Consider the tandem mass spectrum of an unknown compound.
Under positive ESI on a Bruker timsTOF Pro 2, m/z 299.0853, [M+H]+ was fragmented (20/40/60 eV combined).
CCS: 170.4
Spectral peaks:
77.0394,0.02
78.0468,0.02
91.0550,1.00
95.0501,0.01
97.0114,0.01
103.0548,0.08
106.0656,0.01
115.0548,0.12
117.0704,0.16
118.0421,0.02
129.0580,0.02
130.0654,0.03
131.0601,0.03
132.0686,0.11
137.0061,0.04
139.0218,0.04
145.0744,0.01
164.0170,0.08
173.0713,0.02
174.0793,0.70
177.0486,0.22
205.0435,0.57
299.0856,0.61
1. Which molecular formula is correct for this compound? C16H14N2O2S
2. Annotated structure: Oc1ccccc1SCc1nnc(Cc2ccccc2)o1
3. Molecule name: 2-{[(5-benzyl-1,3,4-oxadiazol-2-yl)methyl]sulfanyl}phenol
